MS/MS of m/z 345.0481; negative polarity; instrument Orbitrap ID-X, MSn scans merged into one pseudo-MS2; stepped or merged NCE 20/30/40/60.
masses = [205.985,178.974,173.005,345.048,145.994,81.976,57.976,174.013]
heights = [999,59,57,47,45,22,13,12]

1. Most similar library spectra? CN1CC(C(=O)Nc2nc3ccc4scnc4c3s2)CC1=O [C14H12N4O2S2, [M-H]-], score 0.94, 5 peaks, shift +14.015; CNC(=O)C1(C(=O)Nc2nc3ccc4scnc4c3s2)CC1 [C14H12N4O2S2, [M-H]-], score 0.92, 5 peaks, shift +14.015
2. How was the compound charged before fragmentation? [M-H]-
3. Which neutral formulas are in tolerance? C15H14N4O2S2 (-1.3 ppm), C17H12ClF5 (+1.8 ppm), C13H8F2N8S (-2.0 ppm), C12H15N2O8P (-3.5 ppm), C9H10F4N4O6 (+5.0 ppm); 64 CHNOPSFCl formulas within 5 ppm
4. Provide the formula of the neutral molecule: C15H14N4O2S2
5. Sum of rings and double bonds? 11
6. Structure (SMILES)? C=CC1OCCC1NC(=O)Nc1nc2ccc3scnc3c2s1
